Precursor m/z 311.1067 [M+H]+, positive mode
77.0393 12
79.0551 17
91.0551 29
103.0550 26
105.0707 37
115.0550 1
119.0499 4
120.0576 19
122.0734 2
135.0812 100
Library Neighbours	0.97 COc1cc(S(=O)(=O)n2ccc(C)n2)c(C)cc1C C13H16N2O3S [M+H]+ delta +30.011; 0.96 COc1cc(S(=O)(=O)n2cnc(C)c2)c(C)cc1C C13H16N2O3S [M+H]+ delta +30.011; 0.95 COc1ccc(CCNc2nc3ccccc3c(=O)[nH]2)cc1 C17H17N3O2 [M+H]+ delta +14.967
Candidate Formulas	C14H16ClFN4O (-0.8 ppm), C12H12F2N6O2 (+1.4 ppm), C14H18N2O4S (+2.2 ppm), C15H19O5P (+7.8 ppm); 54 CHNOPSFCl formulas within 10 ppm
Formula	C14H18N2O4S
Fragments	135.0812 C9H11O+; 120.0576 C8H8O+; 105.0707 C8H9+; 103.0550 C8H7+; 91.0551 C7H7+
Diagnostic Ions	77.0393 = phenyl
Smiles	COc1c(C)cc(C)cc1S(=O)(=O)Nc1c(C)noc1C
Instrument	Bruker timsTOF Pro 2
Collision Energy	40 eV
Ccs	170.9
